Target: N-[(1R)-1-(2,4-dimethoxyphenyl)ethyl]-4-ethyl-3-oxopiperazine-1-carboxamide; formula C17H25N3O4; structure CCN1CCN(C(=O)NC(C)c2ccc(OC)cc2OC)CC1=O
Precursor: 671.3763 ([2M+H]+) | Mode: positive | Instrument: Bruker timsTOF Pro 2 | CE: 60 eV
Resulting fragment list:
[125.0706,8%]
[127.0872,86%] = C6H11N2O+
[129.1023,6%] = C6H13N2O+
[153.0653,5%]
[165.0875,17%]
[165.0921,100%] = C10H13O2+
[170.1299,13%] = C8H16N3O+
[198.1243,32%]
